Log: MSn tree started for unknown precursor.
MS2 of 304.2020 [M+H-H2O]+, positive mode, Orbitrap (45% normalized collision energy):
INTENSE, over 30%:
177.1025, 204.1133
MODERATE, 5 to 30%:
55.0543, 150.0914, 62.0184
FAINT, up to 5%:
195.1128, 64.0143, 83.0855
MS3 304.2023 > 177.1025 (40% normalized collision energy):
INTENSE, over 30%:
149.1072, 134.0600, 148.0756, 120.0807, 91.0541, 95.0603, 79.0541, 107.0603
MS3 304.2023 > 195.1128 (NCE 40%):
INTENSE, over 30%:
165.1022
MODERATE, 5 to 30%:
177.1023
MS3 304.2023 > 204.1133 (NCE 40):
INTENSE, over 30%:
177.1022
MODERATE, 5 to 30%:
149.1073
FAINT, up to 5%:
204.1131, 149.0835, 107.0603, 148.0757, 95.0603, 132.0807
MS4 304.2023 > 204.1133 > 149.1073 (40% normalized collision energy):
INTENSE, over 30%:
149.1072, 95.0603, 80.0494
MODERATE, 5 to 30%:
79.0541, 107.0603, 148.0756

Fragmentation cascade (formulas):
C17H26N3O2+ -(C7H13NO)-> C10H13N2O+
C17H26N3O2+ -(C6H12O)-> C11H14N3O+ -(C2HNO)-> C9H13N2+
- Which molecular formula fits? C17H27N3O3
- SMILES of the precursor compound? CCC(C)C(CO)NC(=O)Cn1nc2c(cc1=O)CCCCC2
